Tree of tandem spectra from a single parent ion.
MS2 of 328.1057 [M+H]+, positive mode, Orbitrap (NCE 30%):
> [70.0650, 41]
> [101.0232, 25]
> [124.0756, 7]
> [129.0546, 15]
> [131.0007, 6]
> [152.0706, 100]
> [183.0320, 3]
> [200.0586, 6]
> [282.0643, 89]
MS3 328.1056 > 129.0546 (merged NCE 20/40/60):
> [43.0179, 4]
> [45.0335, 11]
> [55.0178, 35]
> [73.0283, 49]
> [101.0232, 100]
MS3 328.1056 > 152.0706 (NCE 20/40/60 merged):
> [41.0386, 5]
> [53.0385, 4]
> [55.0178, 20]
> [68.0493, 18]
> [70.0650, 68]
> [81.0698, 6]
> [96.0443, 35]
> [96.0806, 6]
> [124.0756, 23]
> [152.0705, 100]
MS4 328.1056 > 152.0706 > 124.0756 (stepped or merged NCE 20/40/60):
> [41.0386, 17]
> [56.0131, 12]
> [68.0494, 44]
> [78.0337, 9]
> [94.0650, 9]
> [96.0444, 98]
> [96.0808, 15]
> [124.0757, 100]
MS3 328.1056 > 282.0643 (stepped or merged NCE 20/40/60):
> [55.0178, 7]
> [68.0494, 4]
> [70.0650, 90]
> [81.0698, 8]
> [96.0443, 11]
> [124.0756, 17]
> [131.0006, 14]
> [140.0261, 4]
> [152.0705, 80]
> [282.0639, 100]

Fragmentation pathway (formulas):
C14H19ClN3O4+ -(C8H10ClN3O)-> C6H9O3+
C14H19ClN3O4+ -(C6H9ClN2O2)-> C8H10NO2+ -(CO)-> C7H10NO+
C14H19ClN3O4+ -(C2H6O)-> C12H13ClN3O3+
Best-fit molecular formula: C14H18ClN3O4. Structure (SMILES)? CCOC(=O)CCC(=O)N1CCC(Oc2ncc(Cl)cn2)C1.
